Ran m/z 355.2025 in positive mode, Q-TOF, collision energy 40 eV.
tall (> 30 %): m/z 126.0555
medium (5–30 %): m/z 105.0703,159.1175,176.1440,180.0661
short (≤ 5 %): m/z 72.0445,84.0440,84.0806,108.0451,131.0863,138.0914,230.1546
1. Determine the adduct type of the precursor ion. [M+H]+
2. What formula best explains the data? C21H26N2O3
3. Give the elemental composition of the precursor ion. C21H27N2O3+
4. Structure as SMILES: Cc1ccc(C2CCCCN2C(=O)CCn2c(C)cc(O)cc2=O)cc1
